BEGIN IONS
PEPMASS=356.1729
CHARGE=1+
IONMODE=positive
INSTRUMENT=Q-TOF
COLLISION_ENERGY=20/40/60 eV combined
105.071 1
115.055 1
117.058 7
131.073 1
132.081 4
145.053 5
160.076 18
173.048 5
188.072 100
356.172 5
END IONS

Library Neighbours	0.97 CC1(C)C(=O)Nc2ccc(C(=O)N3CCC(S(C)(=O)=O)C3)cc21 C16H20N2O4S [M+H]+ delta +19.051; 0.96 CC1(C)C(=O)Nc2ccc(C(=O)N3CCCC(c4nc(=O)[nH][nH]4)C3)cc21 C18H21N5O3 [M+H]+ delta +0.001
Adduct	[M+H]+
Neutral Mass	355.1644
Candidate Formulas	C17H29Cl2F2N (+3.1 ppm), C18H21N5O3 (+3.3 ppm), C10H22F5N5O3 (+3.8 ppm); 45 CHNOPSFCl formulas within 10 ppm
Formula	C18H21N5O3
Groups	amide; lactam; benzene ring; piperidine
Smiles	CC1(C)C(=O)Nc2ccc(C(=O)N3CCCCC3c3nc(=O)[nH][nH]3)cc21
Name	3,3-dimethyl-5-[2-(5-oxo-2,5-dihydro-1H-1,2,4-triazol-3-yl)piperidine-1-carbonyl]-2,3-dihydro-1H-indol-2-one
